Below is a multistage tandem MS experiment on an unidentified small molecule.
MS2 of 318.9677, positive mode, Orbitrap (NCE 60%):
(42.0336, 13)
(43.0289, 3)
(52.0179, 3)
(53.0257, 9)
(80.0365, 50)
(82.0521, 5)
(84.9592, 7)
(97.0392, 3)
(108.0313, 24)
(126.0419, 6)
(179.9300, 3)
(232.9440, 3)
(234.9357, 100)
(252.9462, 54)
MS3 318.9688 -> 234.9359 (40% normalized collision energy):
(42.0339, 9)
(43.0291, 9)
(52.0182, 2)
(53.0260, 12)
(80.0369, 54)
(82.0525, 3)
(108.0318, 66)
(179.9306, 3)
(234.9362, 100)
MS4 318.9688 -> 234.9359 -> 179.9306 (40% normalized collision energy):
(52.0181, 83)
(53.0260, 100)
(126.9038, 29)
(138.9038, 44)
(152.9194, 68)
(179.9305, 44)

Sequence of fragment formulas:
C8H8IN4O2+ -(C3H4N2O)-> C5H4IN2O+ -(C2HNO)-> C3H3IN+
{"adduct": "[M+H]+", "formula": "C8H7IN4O2", "smiles": "Cn1cc(I)c(C(=O)Nc2ccon2)n1"}
